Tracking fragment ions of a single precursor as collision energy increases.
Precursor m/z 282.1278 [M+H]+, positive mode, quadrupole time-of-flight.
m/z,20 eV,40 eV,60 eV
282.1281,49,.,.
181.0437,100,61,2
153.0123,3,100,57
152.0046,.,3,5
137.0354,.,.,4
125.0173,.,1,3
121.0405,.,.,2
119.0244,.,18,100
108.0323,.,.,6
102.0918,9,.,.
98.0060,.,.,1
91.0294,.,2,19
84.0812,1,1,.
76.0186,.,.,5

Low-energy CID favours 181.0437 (C8H9N2OS+), whereas high-energy CID favours 119.0244 (C6H3N2O+).
{"fragments": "181.0437 C8H9N2OS+; 153.0123 C6H5N2OS+; 119.0244 C6H3N2O+; 91.0294 C5H3N2+", "formula": "C13H19N3O2S", "smiles": "CCSc1ccc(NC(=O)N2CCCC(O)C2)cn1"}
